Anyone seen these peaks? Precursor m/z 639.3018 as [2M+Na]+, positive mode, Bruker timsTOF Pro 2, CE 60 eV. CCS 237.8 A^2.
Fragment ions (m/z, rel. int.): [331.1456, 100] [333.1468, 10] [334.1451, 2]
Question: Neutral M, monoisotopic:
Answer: 308.1558
Question: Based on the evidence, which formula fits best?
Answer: C16H24N2O2S
Question: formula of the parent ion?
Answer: C32H48N4NaO4S2+
